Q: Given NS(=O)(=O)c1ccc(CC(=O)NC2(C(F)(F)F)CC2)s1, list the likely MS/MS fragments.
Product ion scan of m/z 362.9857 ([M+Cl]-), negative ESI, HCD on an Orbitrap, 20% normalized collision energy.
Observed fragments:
strong (>30%): 327.0084 [C10H10F3N2O3S2-] 175.9838 [C5H6NO2S2-]
